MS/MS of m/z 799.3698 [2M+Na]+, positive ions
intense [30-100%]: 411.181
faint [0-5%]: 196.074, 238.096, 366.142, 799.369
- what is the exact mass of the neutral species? 388.1899
- what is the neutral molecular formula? C23H24N4O2
- Can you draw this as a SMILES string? Cc1ccc(-n2nc(C(=O)NC(C)c3ccc4c(c3)CCC(=O)N4)cc2C)cc1
- Which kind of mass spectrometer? Bruker timsTOF Pro 2
- Which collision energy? stepped 20/40/60 eV
- Collision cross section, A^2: 287.8
